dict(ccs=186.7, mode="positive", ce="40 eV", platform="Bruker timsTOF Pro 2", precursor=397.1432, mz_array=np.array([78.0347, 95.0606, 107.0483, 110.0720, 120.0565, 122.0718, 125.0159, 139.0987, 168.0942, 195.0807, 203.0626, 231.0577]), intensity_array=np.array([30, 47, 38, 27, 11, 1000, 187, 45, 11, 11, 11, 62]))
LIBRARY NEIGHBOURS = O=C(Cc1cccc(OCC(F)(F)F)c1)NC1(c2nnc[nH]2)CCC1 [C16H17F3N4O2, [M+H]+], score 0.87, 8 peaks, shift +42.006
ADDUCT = [M+H]+
NEUTRAL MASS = 396.1353
FORMULA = C21H21ClN4O2
PRECURSOR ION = C21H22ClN4O2+
FRAGMENTS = 231.0577 C14H12ClO+, 139.0987 C6H11N4+, 125.0159 C7H6Cl+, 122.0718 C6H8N3+, 107.0483 C7H7O+, 78.0347 C5H4N+
GROUPS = amide; benzene ring; aryl chloride
NAME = 2-{3-[(4-chlorophenyl)methoxy]phenyl}-N-[1-(4H-1,2,4-triazol-3-yl)cyclobutyl]acetamide
SMILES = O=C(Cc1cccc(OCc2ccc(Cl)cc2)c1)NC1(c2nnc[nH]2)CCC1
